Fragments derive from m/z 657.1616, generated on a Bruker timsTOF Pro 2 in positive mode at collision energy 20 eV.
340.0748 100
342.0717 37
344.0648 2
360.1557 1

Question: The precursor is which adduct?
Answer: [2M+Na]+
Question: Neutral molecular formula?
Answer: C14H20ClNO3S
